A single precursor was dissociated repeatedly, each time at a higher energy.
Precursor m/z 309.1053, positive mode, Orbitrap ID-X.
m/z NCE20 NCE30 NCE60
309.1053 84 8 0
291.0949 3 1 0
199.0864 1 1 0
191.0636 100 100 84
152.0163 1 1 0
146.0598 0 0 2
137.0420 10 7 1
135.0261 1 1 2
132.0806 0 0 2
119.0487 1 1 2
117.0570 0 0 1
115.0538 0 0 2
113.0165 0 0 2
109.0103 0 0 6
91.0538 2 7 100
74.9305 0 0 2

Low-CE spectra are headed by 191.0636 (C10H11N2S+); high-CE spectra are headed by 91.0538 (C7H7+).
Note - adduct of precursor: [M+H]+. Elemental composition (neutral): C18H16N2OS. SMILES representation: O=C(Cc1ccccc1)Nc1ncc(Cc2ccccc2)s1.
